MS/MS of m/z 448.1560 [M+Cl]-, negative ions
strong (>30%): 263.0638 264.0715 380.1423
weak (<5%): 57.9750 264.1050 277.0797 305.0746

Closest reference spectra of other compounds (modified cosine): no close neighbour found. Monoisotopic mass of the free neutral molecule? 413.1870. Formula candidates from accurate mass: C21H24FN5O3 (+0.7 ppm), C23H28ClN3O2 (-1.0 ppm), C18H29Cl2N7 (+1.1 ppm); 49 CHNOPSFCl formulas within 5 ppm. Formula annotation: C23H28ClN3O2. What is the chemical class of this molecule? Benzenoids > Benzene and substituted derivatives > Benzoyl derivatives. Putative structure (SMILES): CN(CCCNC(=O)C1CCCN(C(=O)c2cccc(Cl)c2)C1)c1ccccc1. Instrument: Orbitrap ID-X. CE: stepped or merged NCE 15/20/60.
